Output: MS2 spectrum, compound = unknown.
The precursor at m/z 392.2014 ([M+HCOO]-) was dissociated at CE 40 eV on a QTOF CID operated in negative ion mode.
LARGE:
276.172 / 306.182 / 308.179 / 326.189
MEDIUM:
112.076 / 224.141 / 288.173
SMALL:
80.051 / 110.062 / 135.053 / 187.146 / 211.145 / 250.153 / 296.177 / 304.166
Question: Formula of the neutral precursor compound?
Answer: C16H27F2N3O3
Question: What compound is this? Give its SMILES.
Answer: O=C(CN1CC(F)(F)CC1CO)NCCCN1CCCCCC1=O
